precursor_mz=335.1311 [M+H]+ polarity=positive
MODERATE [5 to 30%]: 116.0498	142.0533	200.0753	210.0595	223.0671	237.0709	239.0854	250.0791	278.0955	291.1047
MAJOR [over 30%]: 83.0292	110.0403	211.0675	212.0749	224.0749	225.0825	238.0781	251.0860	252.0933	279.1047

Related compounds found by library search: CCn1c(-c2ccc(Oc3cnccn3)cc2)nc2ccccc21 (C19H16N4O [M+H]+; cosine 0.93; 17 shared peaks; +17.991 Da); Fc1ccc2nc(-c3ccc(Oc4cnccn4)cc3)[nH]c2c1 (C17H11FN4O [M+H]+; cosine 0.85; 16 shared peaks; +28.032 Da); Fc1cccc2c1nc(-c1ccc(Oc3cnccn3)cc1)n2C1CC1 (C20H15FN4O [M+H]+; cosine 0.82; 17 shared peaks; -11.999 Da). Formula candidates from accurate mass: C19H15FN4O (+2.5 ppm), C15H23FO5S (-3.6 ppm), C13H17F3N4O3 (-4.3 ppm), C10H23FN2O7S (+8.4 ppm); 68 CHNOPSFCl formulas within 10 ppm. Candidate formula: C19H15FN4O. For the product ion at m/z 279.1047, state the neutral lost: C3H4O. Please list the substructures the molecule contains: benzene ring, imidazole, aryl fluoride. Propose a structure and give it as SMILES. Fc1ccc2nc(-c3ccc(Oc4cnccn4)cc3)n(CC)c2c1. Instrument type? Bruker timsTOF Pro 2. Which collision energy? 60 eV. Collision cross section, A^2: 182.1.
